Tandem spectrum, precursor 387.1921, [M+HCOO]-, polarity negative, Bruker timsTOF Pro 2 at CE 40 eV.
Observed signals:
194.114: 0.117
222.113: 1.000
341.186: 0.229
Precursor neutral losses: CH2O2 (formic acid from the adduct) to 341.186. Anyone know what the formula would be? C20H26N2O3. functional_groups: amide; lactam; benzene ring. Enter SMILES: O=C(NC1CCOC(C2CC2)C1)C1CC(=O)N(Cc2ccccc2)C1.
